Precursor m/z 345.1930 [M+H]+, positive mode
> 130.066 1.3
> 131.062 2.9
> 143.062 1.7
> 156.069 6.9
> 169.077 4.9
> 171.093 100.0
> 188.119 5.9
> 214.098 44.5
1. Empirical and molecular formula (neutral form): C18H24N4O3
2. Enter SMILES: O=C(NCc1nc2ccccc2n1C1CC1)NCC1(O)CCOCC1
3. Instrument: Bruker timsTOF Pro 2
4. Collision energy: 40 eV
5. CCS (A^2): 187.3
